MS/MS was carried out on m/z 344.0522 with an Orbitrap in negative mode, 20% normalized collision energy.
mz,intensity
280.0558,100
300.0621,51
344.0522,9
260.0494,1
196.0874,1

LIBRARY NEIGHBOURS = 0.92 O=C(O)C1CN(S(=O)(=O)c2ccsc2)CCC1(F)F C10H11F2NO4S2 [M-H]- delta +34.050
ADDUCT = [M-H]-
FORMULA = C13H13F2N3O4S
FRAGMENTS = 300.0621 C12H12F2N3O2S-; 280.0558 C12H11FN3O2S-
NEUTRAL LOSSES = CO2 (carbon dioxide) to 300.0621
GROUPS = carboxylic acid, sulfonamide, pyridine, piperidine
SMILES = c1[nH]c2ncccc2c1S(=O)(=O)N1CCC(F)(F)C(C(=O)O)C1
